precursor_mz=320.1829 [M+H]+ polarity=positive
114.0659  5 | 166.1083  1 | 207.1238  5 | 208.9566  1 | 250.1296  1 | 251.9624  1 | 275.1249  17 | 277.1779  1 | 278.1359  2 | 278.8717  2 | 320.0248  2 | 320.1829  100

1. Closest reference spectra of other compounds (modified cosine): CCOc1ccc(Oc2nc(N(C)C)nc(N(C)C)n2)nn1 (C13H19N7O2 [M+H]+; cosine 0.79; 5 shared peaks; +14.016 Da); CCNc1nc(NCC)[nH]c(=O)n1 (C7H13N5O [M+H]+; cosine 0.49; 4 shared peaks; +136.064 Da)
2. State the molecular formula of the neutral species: C14H21N7O2
3. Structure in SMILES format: O(c1ccc(OCCC)nn1)c1nc(NCC)nc(N(C)C)n1
4. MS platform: Orbitrap ID-X
5. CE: NCE 20
